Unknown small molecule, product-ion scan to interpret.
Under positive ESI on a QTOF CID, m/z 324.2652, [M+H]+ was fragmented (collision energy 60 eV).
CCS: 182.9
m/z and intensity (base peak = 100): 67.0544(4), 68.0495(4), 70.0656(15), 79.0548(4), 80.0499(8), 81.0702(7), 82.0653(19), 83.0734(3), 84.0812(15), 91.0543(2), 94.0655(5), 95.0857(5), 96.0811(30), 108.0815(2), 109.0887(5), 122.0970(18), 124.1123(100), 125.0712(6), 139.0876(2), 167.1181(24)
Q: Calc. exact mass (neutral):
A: 323.2573
Q: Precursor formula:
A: C18H34N3O2+
Q: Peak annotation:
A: 167.1181 C9H15N2O+, 124.1123 C8H14N+, 96.0811 C6H10N+
Q: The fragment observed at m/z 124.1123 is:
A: C8H14N+
Q: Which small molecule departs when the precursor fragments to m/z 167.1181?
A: C9H19NO
Q: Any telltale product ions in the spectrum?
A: 84.0812 = tetrahydropyridinium (piperidine type)
Q: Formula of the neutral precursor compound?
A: C18H33N3O2
Q: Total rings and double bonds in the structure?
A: 4
Q: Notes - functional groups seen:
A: tertiary amine; urea; piperidine
Q: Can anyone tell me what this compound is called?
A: 1-[2-(cycloheptyloxy)ethyl]-3-(1-cyclopropylpiperidin-4-yl)urea
Q: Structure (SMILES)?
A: O=C(NCCOC1CCCCCC1)NC1CCN(C2CC2)CC1
